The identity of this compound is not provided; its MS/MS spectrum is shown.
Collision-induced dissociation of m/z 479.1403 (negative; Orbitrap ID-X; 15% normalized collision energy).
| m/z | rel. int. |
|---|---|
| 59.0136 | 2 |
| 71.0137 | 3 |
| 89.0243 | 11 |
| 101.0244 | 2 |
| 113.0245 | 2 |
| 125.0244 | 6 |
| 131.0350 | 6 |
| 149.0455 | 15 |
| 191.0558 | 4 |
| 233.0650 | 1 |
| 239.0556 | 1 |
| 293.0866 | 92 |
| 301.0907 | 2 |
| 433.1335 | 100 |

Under [M+HCOO]-, neutral M equals 479.1403 - 44.9982 = 434.1421 Da.
Neutral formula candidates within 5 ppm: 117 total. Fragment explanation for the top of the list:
C13H31N4O6PS2 -0.4 ppm, 100%
C20H23FN4O4S -0.7 ppm, 100%
C18H26O12 -0.8 ppm, 99%
C18H17F3N8O2 -1.3 ppm, 100%
C13H23N8O7P -1.5 ppm, 100%
Fragment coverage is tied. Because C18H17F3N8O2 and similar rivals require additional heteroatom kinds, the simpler C18H26O12 is chosen (-0.8 ppm; RDBE 6).
Fragment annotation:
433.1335 C18H25O12-, loss of formic acid from the adduct (CH2O2)
293.0866 C11H17O9-, loss of C8H10O5
149.0455 C5H9O5-, loss of C14H18O9
125.0244 C6H5O3-, loss of C13H22O11
89.0243 C3H5O3-, loss of C16H22O11
Cleavage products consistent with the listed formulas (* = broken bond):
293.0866 *C1OC(COC2OCC(O)C(O)C2O)C(O)C(O)C1O
149.0455 *OC1OCC(O)C(O)C1O
125.0244 *Oc1ccc(O)c(O*)c1
Solution: 2-(4-Hydroxy-3-methoxyphenoxy)-6-[(3,4,5-trihydroxyoxan-2-yl)oxymethyl]oxane-3,4,5-triol (C18H26O12), SMILES COc1cc(OC2OC(COC3OCC(O)C(O)C3O)C(O)C(O)C2O)ccc1O.
Which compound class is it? Organic oxygen compounds > Organooxygen compounds > Carbohydrates and carbohydrate conjugates
